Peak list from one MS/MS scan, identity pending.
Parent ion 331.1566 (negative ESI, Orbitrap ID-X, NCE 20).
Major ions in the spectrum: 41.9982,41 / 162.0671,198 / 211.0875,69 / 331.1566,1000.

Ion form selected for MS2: [M-H]-. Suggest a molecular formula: C20H20N4O. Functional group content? amide; benzene ring; pyridine; imidazole. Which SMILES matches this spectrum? O=C(NC1CCc2nc[nH]c2C1)c1cc(C2CC2)nc2ccccc12.
